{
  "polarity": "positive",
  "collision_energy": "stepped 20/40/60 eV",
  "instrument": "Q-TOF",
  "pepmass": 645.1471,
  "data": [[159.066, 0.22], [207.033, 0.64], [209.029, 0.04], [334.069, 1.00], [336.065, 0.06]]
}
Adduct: [2M+Na]+
Neutral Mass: 311.0792
Formula: C15H15F2NO2S
